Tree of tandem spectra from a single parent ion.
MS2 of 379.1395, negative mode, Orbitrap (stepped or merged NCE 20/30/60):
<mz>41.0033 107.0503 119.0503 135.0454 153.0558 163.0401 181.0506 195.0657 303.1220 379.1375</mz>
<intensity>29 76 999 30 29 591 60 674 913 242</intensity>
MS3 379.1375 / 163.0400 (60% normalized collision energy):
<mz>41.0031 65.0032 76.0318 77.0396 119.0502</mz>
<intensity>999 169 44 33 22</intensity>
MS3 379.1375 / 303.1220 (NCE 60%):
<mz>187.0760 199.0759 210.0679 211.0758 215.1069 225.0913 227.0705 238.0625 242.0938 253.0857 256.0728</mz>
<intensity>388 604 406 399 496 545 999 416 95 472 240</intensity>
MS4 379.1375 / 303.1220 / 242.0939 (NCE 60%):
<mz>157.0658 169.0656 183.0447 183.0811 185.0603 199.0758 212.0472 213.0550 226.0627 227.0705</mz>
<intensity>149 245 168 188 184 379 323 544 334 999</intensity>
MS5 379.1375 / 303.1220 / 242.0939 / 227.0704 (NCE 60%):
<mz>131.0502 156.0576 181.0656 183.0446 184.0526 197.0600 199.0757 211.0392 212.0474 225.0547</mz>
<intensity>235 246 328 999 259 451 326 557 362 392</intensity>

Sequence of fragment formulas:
C19H23O8-, minus C10H16O5 gives C9H7O3-
C19H23O8-, minus C2H4O3 gives C17H19O5-, minus C2H5O2 gives C15H14O3-, minus CH3 gives C14H11O3-
{"adduct": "[M-H]-", "formula": "C19H24O8", "smiles": "COC(=O)c1c(C)cc(O)c(C)c1OC1C(=O)C(C)=C(O)C(O)C1(C)OC", "name": "methyl 2-(4,5-dihydroxy-6-methoxy-3,6-dimethyl-2-oxocyclohex-3-en-1-yl)oxy-4-hydroxy-3,6-dimethylbenzoate"}
